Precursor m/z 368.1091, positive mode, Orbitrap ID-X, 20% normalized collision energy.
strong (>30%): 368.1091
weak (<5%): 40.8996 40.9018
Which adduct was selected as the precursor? [M+H]+. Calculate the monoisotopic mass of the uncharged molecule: 367.1024. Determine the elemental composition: C16H21N3O3S2.
